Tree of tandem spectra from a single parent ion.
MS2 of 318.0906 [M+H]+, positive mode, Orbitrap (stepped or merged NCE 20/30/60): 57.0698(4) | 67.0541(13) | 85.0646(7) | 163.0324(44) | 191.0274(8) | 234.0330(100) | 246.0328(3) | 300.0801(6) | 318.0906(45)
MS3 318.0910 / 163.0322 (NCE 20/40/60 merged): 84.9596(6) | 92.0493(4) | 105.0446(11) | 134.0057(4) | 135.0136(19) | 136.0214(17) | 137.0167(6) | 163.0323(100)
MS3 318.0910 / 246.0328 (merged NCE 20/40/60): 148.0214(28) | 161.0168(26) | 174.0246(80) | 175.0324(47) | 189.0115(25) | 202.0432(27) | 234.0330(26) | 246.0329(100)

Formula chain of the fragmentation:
C15H16N3O3S+, minus C4H8O gives C11H8N3O2S+
1. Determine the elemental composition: C15H15N3O3S
2. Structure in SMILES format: Cn1c(=O)n(CC2CCCO2)c(=O)c2c3cccnc3sc21
